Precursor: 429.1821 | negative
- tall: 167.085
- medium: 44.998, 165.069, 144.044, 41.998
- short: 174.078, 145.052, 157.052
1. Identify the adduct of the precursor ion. [M+HCOO]-
2. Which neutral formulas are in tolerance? C25H24N2O2 (+0.3 ppm), C20H27F3N2S (-2.1 ppm), C14H26F6N2O3 (-2.3 ppm); 43 CHNOPSFCl formulas within 5 ppm
3. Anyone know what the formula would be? C25H24N2O2
4. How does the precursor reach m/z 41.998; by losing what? C25H25NO3
5. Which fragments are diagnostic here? 41.998 = cyanate
6. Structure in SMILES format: COc1ccc2[nH]cc(CCNC(=O)C(c3ccccc3)c3ccccc3)c2c1
7. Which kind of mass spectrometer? Orbitrap ID-X
8. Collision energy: NCE 60
